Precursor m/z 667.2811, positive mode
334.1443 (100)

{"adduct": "[2M+H]+", "formula": "C21H19NO3", "precursor_ion": "C42H39N2O6+", "rdbe": "13", "instrument": "Bruker timsTOF Pro 2", "collision_energy": "20 eV", "ccs": "243.2"}
